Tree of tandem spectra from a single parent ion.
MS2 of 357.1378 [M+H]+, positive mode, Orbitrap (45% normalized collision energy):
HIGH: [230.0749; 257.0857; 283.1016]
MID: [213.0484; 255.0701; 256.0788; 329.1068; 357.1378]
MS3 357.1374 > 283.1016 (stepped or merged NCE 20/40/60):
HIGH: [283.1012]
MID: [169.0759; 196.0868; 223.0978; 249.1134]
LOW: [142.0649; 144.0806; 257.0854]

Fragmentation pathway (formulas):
C18H21N4O2S+ -(C3H6O2)-> C15H15N4S+
Question: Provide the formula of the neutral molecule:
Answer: C18H20N4O2S
Question: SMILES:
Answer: CCOC(=O)C(C)Sc1ncnc2c1cnn2-c1ccc(C)cc1C
